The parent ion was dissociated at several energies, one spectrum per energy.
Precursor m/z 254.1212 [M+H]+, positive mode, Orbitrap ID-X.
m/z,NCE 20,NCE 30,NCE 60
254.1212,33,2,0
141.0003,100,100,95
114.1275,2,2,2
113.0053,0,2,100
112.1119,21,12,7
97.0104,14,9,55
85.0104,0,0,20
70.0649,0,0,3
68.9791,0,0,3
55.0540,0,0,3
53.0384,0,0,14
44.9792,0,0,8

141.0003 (C6H5O2S+) dominates at low energy and 113.0053 (C5H5OS+) at high energy.
Fragments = 141.0003 C6H5O2S+; 113.0053 C5H5OS+; 112.1119 C7H14N+; 97.0104 C5H5S+; 85.0104 C4H5S+; 53.0384 C4H5+
Formula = C13H19NO2S
Smiles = CC1CCCC(C)N1Cc1ccc(C(=O)O)s1
